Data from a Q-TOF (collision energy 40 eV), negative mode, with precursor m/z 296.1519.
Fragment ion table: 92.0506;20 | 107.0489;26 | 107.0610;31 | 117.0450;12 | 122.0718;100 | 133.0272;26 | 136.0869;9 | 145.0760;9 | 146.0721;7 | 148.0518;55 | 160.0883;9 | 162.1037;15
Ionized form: [M-H]-. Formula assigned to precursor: C16H18N5O-. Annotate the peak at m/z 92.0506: C6H6N-. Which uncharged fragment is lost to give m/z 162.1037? C7H6N2O. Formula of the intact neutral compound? C16H19N5O. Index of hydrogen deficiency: 10. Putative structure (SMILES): CCc1ncc(NC(=O)N(Cc2ccccn2)C2CC2)cn1.
